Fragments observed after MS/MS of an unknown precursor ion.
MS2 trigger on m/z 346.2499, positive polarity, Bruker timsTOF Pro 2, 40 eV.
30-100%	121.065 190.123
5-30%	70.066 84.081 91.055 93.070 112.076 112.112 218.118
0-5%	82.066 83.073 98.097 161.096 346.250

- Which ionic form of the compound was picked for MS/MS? [M+H]+
- Precursor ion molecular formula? C20H32N3O2+
- Fragment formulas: 190.123 C12H16NO+, 121.065 C8H9O+, 112.076 C6H10NO+, 91.055 C7H7+, 84.081 C5H10N+
- Can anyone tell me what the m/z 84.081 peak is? C5H10N+
- Precursor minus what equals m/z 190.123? C8H16N2O
- What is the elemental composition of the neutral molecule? C20H31N3O2
- Ring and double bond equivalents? 7
- 2D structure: CN1CCCC(CNCc2ccccc2OCC(=O)N2CCCC2)C1
